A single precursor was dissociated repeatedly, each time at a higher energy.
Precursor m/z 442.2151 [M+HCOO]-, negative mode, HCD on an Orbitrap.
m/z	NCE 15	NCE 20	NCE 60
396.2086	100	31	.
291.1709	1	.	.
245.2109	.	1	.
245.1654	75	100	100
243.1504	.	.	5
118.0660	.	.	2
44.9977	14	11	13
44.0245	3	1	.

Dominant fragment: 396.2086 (C23H27FN3O2-) at low energy, 245.1654 (C15H21N2O-) at high energy.
Neutral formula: C23H28FN3O2. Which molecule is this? N1-(3-FLUORO-4-METHYLPHENYL)-4-METHYL-N4-[(4-METHYLPHENYL)METHYL]PIPERIDINE-1,4-DICARBOXAMIDE. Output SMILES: Cc1ccc(CNC(=O)C2(C)CCN(C(=O)Nc3ccc(C)c(F)c3)CC2)cc1.
